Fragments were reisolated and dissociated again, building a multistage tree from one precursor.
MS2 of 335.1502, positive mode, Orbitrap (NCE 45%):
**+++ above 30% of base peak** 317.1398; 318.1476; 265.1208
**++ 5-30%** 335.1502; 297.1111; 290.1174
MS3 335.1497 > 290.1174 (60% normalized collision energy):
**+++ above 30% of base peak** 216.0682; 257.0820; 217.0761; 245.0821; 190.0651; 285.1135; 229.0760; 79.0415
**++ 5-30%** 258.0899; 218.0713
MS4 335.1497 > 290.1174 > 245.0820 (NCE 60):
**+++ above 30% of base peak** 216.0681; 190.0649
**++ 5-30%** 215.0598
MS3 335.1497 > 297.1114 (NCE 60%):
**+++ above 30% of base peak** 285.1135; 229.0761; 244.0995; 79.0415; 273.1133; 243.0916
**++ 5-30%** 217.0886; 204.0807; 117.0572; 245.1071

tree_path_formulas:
C19H19N4O2+ -(H6O2)-> C19H13N4+
What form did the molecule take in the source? [M+H]+
Give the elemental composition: C19H18N4O2
Chemical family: Benzenoids > Indanes
Putative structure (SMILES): OCCn1cc(-c2ccc3c(c2)CCC3=NO)c(-c2ccncc2)n1
